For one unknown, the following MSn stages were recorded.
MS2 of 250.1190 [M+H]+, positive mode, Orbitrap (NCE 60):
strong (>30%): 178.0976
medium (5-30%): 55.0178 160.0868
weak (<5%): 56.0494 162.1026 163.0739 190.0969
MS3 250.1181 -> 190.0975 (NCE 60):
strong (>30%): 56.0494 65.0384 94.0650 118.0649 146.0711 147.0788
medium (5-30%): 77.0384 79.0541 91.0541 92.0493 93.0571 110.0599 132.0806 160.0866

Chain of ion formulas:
C12H16N3O3+ -(C2H4O2)-> C10H12N3O+
{"formula": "C12H15N3O3", "smiles": "Cc1cc(=O)n(CCC(=O)O)c2nn(C)c(C)c12"}
